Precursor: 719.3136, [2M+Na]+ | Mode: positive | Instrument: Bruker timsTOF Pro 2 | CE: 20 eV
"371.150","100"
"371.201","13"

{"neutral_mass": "348.1605", "formula": "C19H25ClN2O2", "rdbe": "8"}
